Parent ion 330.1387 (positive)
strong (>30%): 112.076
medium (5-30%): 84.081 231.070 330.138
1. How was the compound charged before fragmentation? [M+H]+
2. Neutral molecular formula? C16H19N5OS
3. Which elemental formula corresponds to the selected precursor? C16H20N5OS+
4. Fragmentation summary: 231.070 C11H11N4S+, 112.076 C6H10NO+, 84.081 C5H10N+
5. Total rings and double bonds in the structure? 10
6. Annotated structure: C=CCn1c(SCN2CCCCC2=O)nnc1-c1cccnc1
7. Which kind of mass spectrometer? Bruker timsTOF Pro 2
8. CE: 20 eV
9. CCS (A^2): 176.3
